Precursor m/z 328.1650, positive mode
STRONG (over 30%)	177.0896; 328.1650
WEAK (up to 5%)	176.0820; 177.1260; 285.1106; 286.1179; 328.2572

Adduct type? [M+H]+. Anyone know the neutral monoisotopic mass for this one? 327.1583. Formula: C18H21N3O3. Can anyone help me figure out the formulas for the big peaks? 177.0896 C9H11N3O+. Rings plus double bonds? 10. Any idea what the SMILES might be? CCCOc1cccc(Oc2cc3c(cc2N)n(C)c(=O)n3C)c1. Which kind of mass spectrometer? Orbitrap ID-X. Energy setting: NCE 20.
